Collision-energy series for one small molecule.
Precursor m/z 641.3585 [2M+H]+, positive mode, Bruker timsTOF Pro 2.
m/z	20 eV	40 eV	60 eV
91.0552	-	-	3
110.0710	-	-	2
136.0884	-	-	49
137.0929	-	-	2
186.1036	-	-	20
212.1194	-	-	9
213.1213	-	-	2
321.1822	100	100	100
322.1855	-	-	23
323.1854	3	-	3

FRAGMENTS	321.1822 C18H21N6+; 186.1036 C11H12N3+; 136.0884 C7H10N3+
FORMULA	C18H20N6
SMILES	Cc1ccnc(N2CCn3c(CCc4ccccc4)nnc3C2)n1
NAME	4-methyl-2-[3-(2-phenylethyl)-5H,6H,7H,8H-[1,2,4]triazolo[4,3-a]pyrazin-7-yl]pyrimidine
